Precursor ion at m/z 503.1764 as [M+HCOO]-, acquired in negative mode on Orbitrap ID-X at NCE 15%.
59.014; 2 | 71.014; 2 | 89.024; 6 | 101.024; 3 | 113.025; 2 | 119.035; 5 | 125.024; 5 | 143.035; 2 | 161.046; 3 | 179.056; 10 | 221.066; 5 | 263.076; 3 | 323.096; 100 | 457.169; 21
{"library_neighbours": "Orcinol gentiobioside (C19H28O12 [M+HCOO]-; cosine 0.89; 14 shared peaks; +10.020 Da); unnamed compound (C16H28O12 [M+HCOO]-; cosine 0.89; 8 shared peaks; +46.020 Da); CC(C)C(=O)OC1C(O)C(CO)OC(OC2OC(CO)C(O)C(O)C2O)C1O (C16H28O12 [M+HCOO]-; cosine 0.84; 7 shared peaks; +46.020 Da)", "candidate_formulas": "C21H30O11 (-1.3 ppm), C18H30F4N4OS2 (-3.3 ppm), C13H31ClN10O2S2 (+4.5 ppm); 120 CHNOPSFCl formulas within 5 ppm", "formula": "C21H30O11", "class": "Organooxygen compounds / Carbohydrates and carbohydrate conjugates", "smiles": "C=CCc1ccc(OC2OC(COC3OC(CO)C(O)C(O)C3O)C(O)C(O)C2O)cc1"}
